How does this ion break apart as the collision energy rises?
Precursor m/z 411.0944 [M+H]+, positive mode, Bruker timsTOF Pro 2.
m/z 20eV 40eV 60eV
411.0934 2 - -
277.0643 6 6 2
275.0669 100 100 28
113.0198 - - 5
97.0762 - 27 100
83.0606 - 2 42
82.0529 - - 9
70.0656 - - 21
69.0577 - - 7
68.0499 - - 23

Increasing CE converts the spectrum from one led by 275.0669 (C11H13F2N2O2S+) to one led by 97.0762 (C5H9N2+).
- MolecularFormula: C17H16F2N4O4S
- Which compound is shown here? 1-(2,5-difluorobenzenesulfonyl)-4-{[3-(furan-2-yl)-1,2,4-oxadiazol-5-yl]methyl}piperazine
- Predicted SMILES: O=S(=O)(c1cc(F)ccc1F)N1CCN(Cc2nc(-c3ccco3)no2)CC1
